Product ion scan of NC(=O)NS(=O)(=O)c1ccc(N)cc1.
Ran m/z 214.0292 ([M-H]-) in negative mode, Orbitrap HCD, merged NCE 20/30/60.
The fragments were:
peak_mz|Abund
214.0289|0.17
171.0230|1.00
79.9806|0.20
78.9728|0.17
77.9651|0.03
63.9619|0.04
61.9701|0.08
